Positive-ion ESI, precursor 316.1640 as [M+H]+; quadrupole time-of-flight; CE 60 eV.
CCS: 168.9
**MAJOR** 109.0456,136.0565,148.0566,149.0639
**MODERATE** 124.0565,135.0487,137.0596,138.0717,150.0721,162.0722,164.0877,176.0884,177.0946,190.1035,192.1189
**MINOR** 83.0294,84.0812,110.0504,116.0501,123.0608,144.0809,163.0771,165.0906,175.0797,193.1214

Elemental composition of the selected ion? C15H21F3N3O+. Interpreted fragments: 149.0639 C9H8FN+, 148.0566 C6H8F2NO+, 136.0565 C5H8F2NO+. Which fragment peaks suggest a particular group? 84.0812 = tetrahydropyridinium (piperidine type). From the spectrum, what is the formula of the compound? C15H20F3N3O. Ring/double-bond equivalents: 6. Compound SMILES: C(NC(=O)NC1CCCN(c2ccc(F)cc2C)C1)C(F)F.
